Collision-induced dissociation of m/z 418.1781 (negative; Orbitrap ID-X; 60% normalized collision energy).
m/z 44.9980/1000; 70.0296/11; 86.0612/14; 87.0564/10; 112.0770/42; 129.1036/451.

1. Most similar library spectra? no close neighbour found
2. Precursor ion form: [M+HCOO]-
3. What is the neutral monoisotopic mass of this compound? 373.1802
4. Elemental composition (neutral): C20H24FN3O3
5. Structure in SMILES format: CCCNC(=O)C(C)NC(=O)NCc1cccc(Oc2ccccc2F)c1
